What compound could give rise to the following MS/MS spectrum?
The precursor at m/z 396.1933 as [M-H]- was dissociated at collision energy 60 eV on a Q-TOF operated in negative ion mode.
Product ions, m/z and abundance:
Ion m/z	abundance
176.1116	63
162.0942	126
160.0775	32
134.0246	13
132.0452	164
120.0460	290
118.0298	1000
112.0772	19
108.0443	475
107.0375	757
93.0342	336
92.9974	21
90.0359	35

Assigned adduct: [M-H]-. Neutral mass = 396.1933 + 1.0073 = 397.2006 Da.
Exam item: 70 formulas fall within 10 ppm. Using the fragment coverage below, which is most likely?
C22H27N3O4 +1.1 ppm, 99%
C17H28ClN7O2 +3.2 ppm, 100%
C13H26F3N9S +5.5 ppm, 100%
Explained-intensity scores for C22H27N3O4 and C17H28ClN7O2 are indistinguishable; the molecular formula is C22H27N3O4 (+1.1 ppm, RDBE 11).
Top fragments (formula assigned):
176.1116 C11H14NO-, loss of C11H12N2O3
162.0942 C10H12NO-, loss of C12H14N2O3
160.0775 C10H10NO-, loss of C12H16N2O3
132.0452 C8H6NO-, loss of C14H20N2O3
120.0460 C7H6NO-, loss of C15H20N2O3
118.0298 C7H4NO-, loss of C15H22N2O3
107.0375 C6H5NO-, loss of C16H21N2O3
93.0342 C6H5O-, loss of C16H21N3O3
90.0359 C6H4N-, loss of C16H22N2O4
This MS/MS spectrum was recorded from CCC1CN(CC(=O)NC2CCN(C(=O)c3ccco3)CC2)c2ccccc2O1, which has the formula C22H27N3O4.
